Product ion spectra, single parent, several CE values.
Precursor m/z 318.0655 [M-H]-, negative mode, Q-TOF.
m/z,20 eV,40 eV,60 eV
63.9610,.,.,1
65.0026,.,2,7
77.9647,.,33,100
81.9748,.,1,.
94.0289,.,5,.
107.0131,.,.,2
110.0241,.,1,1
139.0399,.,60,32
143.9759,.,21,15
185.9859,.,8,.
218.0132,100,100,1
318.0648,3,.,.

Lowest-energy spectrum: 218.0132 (C7H8NO5S-) on top. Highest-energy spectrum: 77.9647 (NO2S-) on top.
1. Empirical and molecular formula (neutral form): C12H17NO7S
2. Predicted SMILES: CC(C)(CC(=O)O)NS(=O)(=O)c1cc(C(=O)OC)c(C)o1
3. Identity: 3-[4-(methoxycarbonyl)-5-methylfuran-2-sulfonamido]-3-methylbutanoic acid
